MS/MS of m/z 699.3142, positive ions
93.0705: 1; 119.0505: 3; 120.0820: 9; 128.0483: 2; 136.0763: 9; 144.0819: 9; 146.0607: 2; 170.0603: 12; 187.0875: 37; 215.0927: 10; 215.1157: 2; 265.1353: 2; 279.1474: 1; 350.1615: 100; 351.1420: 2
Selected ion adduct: [2M+H]+
MolecularFormula: C19H19N5O2
Assigned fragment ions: 350.1615 C19H20N5O2+, 215.0927 C11H11N4O+, 144.0819 C10H10N+, 136.0763 C8H10NO+, 120.0820 C8H10N+
What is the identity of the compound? 1-(4-{1-[(2-methylphenyl)formamido]ethyl}phenyl)-1H-1,2,3-triazole-4-carboxamide
What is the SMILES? Cc1ccccc1C(=O)NC(C)c1ccc(-n2cc(C(N)=O)nn2)cc1
Instrument: Bruker timsTOF Pro 2
CE: 20/40/60 eV combined
Collision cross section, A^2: 263.9
